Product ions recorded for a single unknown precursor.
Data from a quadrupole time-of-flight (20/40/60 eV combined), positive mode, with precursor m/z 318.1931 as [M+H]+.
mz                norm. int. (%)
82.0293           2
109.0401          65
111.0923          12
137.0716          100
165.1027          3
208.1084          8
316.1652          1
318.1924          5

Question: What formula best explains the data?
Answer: C16H23N5O2
Question: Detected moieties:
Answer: amide, pyrazole
Question: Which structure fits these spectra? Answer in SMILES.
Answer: C1CC(NC(=O)c2cnn(CC)c2C)CC1Cc1nnc(C)o1
